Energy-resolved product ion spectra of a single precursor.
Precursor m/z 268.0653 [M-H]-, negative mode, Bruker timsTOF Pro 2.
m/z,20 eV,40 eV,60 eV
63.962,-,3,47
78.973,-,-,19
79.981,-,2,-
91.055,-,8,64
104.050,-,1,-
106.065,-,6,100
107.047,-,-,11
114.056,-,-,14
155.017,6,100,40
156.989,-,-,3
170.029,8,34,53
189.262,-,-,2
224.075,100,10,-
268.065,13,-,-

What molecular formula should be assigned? C12H15NO4S. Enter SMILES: Cc1ccc(S(=O)(=O)N2CCC(C(=O)O)C2)cc1.
